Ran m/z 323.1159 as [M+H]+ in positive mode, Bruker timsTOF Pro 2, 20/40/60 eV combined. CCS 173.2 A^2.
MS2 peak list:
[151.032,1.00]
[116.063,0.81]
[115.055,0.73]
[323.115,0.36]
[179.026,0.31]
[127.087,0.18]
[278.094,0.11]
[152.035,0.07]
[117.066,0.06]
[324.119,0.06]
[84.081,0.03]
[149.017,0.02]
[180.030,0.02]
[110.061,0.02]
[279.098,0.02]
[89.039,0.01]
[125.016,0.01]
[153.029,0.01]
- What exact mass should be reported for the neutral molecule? 322.1084
- State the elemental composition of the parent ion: C16H20ClN2O3+
- Identify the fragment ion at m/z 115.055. C9H7+
- Losses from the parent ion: CH3NO (formamide (or NH3 + CO)) to 278.094
- What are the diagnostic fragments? 84.081 = tetrahydropyridinium (piperidine type)
- Which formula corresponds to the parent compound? C16H19ClN2O3
- Detected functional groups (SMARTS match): amide, alcohol, benzene ring, piperidine, aryl chloride
- Compound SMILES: c1(C2(C(=O)N3CCCC(O)(C(N)=O)C3)CC2)cccc(Cl)c1
- Which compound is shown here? 1-[1-(3-chlorophenyl)cyclopropanecarbonyl]-3-hydroxypiperidine-3-carboxamide
